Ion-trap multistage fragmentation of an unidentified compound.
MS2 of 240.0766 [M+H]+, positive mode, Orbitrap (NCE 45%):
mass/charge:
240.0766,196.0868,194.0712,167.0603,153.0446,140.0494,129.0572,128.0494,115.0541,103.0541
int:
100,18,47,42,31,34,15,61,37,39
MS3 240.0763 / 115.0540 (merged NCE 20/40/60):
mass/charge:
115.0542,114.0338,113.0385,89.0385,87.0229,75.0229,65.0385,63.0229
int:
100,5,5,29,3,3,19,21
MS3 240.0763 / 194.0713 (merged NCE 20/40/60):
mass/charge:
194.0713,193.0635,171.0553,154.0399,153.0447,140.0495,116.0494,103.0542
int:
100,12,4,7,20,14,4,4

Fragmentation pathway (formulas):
C13H10N3O2+, minus CH2O2 gives C12H8N3+
FORMULA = C13H9N3O2
SMILES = c1cccc(-c2ccnc3cc(C(=O)O)nn23)c1
